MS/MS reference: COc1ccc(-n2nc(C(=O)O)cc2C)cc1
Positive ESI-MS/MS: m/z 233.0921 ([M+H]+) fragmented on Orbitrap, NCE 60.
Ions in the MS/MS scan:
-----
42.0336: I = 7
77.0382: I = 9 C6H5+
91.0539: I = 9 C7H7+
92.0253: I = 8 C6H4O+
95.0488: I = 15 C6H7O+
104.0492: I = 12
105.0570: I = 19
117.0570: I = 10
118.0649: I = 6
119.0489: I = 8
119.0726: I = 6
121.0645: I = 11
131.0601: I = 21
143.0602: I = 10 C9H7N2+
144.0680: I = 25 C9H8N2+
145.0758: I = 57 C9H9N2+
146.0599: I = 23
146.0836: I = 100 C9H10N2+
172.0631: I = 24 C10H8N2O+
174.0787: I = 15 C10H10N2O+
-----
